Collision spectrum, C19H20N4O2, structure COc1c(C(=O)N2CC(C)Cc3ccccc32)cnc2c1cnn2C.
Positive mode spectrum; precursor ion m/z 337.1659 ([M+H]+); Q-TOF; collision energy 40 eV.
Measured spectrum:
Product m/z & rel. int. & Ion \\
146.097 & 12 & C10H12N+ \\
147.043 & 9 &  \\
162.067 & 24 & C8H8N3O+ \\
176.046 & 7 & C8H6N3O2+ \\
180.078 & 6 &  \\
190.062 & 68 & C9H8N3O2+ \\
192.078 & 42 & C9H10N3O2+ \\
263.095 & 17 & C15H11N4O+ \\
295.120 & 6 & C16H15N4O2+ \\
305.140 & 100 & C18H17N4O+ \\
337.167 & 16 & C19H21N4O2+ \\
